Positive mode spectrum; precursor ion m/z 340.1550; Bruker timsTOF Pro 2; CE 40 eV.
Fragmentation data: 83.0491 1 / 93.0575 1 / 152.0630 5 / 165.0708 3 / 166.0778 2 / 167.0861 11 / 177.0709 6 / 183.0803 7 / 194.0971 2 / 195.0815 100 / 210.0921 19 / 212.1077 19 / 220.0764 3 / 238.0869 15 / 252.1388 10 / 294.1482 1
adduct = [M+H]+
neutral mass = 339.1471
formula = C20H21NO4
precursor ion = C20H22NO4+
smiles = CC(C)(CC(=O)Nc1cccc(-c2ccc3c(c2)CCO3)c1)C(=O)O
